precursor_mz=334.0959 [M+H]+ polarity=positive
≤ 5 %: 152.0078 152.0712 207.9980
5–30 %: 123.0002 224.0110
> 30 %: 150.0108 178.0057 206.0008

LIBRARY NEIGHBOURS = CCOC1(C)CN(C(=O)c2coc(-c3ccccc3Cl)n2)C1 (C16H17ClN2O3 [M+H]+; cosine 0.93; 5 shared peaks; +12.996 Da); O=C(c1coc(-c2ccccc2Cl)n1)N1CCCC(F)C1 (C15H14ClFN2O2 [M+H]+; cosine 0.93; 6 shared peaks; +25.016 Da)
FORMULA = C16H16ClN3O3
FRAGMENTS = 206.0008 C10H5ClNO2+; 178.0057 C9H5ClNO+; 150.0108 C8H5ClN+
GROUPS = amide, benzene ring, pyrrolidine, aryl chloride
SMILES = CC1CN(C(=O)c2coc(-c3ccccc3Cl)n2)CC1C(N)=O
NAME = (3S,4S)-1-[2-(2-chlorophenyl)-1,3-oxazole-4-carbonyl]-4-methylpyrrolidine-3-carboxamide
INSTRUMENT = Bruker timsTOF Pro 2
COLLISION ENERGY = 40 eV
CCS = 175.5
